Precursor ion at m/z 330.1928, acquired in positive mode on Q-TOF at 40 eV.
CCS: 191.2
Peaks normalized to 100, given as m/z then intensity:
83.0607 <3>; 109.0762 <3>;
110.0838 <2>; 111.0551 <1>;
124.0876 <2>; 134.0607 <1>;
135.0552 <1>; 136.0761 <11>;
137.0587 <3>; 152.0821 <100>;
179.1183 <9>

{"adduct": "[M+H]+", "formula": "C17H23N5O2", "smiles": "Cc1nn(C)c(C)c1NC(=O)N1CCN(c2cccc(O)c2)CC1", "name": "4-(3-hydroxyphenyl)-N-(1,3,5-trimethyl-1H-pyrazol-4-yl)piperazine-1-carboxamide"}
